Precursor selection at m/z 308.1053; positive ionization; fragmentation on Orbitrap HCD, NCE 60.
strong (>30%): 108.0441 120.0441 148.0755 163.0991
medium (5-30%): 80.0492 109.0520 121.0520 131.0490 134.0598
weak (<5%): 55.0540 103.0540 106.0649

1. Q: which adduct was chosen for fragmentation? [M+H]+
2. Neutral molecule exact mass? 307.0991
3. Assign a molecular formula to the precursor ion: C14H18N3O3S+
4. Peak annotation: 163.0991 C10H13NO+; 148.0755 C9H10NO+; 120.0441 C7H6NO+; 109.0520 C6H7NO+; 108.0441 C6H6NO+
5. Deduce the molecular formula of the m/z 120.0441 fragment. C7H6NO+
6. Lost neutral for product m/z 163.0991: C4H5N2O2S
7. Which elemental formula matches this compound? C14H17N3O3S
8. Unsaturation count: 8
9. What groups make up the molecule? aniline nitrogen; sulfonamide; benzene ring; imidazole
10. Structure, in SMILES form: Cn1cnc(S(=O)(=O)N2CC(CC)Oc3ccccc32)c1
